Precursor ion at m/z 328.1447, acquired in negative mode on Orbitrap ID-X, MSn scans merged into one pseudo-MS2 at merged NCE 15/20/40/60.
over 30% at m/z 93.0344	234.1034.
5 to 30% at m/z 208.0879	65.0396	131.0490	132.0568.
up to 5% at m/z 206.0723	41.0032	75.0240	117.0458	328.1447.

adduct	[M-H]-
formula	C21H19N3O
name	N-[1-(2-phenoxyethyl)-1H-benzimidazol-2-yl]-N-phenylamine
smiles	c1ccc(Nc2nc3ccccc3n2CCOc2ccccc2)cc1
